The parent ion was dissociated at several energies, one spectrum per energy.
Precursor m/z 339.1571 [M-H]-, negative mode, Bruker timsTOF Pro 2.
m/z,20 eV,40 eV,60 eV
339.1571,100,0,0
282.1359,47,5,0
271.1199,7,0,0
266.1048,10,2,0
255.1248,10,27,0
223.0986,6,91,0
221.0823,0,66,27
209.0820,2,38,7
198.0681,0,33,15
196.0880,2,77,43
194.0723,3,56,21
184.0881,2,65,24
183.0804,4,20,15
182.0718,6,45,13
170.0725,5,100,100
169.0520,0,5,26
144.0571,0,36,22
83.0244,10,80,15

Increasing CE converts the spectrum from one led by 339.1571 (C17H19N6O2-) to one led by 170.0725 (C10H8N3-).
Which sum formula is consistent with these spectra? C17H20N6O2. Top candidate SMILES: COC1CC(c2nc(-c3cccnc3)c[nH]2)N(Cc2nonc2C)C1.
